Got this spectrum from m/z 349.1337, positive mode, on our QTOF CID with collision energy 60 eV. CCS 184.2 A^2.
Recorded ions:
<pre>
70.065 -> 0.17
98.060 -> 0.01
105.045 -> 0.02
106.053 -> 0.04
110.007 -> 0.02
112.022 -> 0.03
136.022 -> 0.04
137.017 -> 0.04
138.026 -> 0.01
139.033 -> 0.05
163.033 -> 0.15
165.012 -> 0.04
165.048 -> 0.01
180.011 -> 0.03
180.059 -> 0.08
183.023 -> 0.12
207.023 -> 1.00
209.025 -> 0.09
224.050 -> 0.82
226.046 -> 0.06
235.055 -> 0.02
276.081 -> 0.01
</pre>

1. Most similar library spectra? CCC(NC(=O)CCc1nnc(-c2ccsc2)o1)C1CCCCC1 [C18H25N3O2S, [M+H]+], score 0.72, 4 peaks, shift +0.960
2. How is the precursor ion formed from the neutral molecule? [M+H]+
3. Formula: C16H20N4O3S
4. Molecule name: ethyl 2,5-dimethyl-4-[(2-oxopiperidin-3-yl)amino]thieno[2,3-d]pyrimidine-6-carboxylate
5. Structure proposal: CCOC(=O)c1sc2nc(C)nc(NC3CCCNC3=O)c2c1C
